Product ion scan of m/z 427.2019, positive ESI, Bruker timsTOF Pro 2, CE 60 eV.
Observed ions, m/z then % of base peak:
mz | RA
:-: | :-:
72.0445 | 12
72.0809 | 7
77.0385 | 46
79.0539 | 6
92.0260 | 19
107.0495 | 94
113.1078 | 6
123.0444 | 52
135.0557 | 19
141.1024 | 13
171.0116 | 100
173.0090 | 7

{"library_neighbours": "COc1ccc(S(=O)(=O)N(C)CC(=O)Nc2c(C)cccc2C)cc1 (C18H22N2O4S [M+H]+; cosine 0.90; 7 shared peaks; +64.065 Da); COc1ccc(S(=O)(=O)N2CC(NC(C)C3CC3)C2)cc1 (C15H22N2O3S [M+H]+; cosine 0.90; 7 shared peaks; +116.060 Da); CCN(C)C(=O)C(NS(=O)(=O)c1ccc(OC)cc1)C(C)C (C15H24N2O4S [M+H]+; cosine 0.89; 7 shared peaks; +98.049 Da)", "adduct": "[M+H]+", "formula": "C19H30N4O5S", "fragments": "171.0116 C7H7O3S+; 141.1024 C7H13N2O+; 135.0557 C7H7N2O+; 113.1078 C6H13N2+; 107.0495 C7H7O+; 77.0385 C6H5+; 72.0809 C4H10N+; 72.0445 C3H6NO+", "smiles": "COc1ccc(S(=O)(=O)NC(C(=O)NCCN2CCN(C)C(=O)C2)C(C)C)cc1"}
